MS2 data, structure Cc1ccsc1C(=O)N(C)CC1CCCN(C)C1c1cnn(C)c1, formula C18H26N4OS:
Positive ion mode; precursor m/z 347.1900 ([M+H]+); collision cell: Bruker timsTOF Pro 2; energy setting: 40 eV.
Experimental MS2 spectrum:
masses = [125.006, 135.093, 95.061, 192.150, 110.097, 149.108, 161.108, 108.081, 127.002, 94.066, 96.082, 120.068]
heights = [100, 62, 38, 19, 12, 11, 11, 7, 5, 4, 4, 3]
annotation = ["C6H5OS+", "C8H11N2+", "C5H7N2+", "C11H18N3+", "C7H12N+", "C9H13N2+", "C10H13N2+", "C7H10N+", "", "C6H8N+", "C6H10N+", "C7H8N2+"]
CCS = 182.1
